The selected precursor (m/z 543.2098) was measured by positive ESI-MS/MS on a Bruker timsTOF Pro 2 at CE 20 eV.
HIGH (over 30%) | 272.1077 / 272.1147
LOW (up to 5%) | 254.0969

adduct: [2M+H]+
formula: C13H15F2NO3
